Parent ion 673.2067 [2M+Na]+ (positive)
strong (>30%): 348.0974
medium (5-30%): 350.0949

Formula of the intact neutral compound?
C16H20ClNO4
Instrument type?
Bruker timsTOF Pro 2
Energy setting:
20 eV
CCS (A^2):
241.0
